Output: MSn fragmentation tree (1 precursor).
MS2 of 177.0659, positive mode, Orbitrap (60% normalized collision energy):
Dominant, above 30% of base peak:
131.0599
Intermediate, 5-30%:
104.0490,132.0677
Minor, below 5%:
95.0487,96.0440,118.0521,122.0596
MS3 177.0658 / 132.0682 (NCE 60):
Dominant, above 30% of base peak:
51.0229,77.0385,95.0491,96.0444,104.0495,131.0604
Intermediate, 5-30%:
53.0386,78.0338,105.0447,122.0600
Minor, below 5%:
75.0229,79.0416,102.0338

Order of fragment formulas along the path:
C9H9N2O2+, minus CHO2 gives C8H8N2+
Adduct	[M+H]+
Formula	C9H8N2O2
Smiles	O=C(O)Cc1c[nH]c2ncccc12
